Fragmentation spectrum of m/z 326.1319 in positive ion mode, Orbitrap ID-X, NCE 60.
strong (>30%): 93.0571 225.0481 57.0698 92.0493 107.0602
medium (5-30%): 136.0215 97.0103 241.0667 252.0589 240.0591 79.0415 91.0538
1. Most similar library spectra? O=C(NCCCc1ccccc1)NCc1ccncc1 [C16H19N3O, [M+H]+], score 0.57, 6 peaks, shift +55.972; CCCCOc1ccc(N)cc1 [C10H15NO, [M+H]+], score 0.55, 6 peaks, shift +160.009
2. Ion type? [M+H]+
3. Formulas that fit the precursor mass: C18H19N3OS (-0.8 ppm), C12H18F3N3O4 (-1.0 ppm), C10H21ClFN7S (-1.7 ppm), C15H17F2N3O3 (+2.5 ppm); 22 CHNOPSFCl formulas within 5 ppm
4. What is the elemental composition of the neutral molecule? C18H19N3OS
5. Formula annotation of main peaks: 225.0481 C13H9N2S+; 93.0571 C6H7N+; 57.0698 C4H9+
6. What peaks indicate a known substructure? 57.0698 = butyl cation
7. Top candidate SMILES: CC(C)(C)C(=O)N(Cc1ccccn1)c1nc2ccccc2s1
